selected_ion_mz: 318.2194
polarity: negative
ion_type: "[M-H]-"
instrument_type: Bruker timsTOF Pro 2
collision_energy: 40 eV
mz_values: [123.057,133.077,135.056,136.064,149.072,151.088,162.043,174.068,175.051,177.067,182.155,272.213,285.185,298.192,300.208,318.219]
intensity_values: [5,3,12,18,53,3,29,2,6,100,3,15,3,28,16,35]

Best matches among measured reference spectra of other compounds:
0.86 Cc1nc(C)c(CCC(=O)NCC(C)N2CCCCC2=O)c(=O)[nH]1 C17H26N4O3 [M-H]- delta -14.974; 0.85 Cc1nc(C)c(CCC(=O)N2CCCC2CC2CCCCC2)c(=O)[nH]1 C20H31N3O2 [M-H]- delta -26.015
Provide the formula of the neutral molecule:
C18H29N3O2
Structural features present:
amide; pyrimidine; long alkyl chain
Which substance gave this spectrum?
N-(cyclooctylmethyl)-3-(2,4-dimethyl-6-oxo-1,6-dihydropyrimidin-5-yl)propanamide
Annotation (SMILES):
Cc1nc(C)c(CCC(=O)NCC2CCCCCCC2)c(=O)[nH]1
